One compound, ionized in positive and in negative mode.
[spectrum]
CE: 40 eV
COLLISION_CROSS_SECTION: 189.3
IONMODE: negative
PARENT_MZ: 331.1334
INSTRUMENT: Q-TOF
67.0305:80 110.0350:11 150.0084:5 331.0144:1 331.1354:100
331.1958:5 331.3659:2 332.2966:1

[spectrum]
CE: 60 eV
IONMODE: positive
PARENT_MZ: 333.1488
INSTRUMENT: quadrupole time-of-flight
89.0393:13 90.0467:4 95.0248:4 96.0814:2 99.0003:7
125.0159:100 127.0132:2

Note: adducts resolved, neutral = 332.1407 from 331.1334 as [M-H]-; 332.1415 from 333.1488 as [M+H]+.
Chemical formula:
C17H21ClN4O
Write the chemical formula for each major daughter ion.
from the [M-H]- precursor, 110.0350 C4H4N3O-; 67.0305 C3H3N2-
What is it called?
N-({1-[(2-chlorophenyl)methyl]piperidin-4-yl}methyl)-1H-pyrazole-3-carboxamide
Can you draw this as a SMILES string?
O=C(NCC1CCN(Cc2ccccc2Cl)CC1)c1cc[nH]n1
